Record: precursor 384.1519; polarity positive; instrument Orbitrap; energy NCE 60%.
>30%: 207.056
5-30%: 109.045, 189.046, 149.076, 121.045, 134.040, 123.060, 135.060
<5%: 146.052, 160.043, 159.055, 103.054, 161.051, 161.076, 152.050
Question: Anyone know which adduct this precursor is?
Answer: [M+H]+
Question: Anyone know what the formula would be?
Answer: C21H19F2N3O2
Question: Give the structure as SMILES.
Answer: O=C(NC1(c2ccc(F)cc2)CCOCC1)c1ccn(-c2ccccc2F)n1
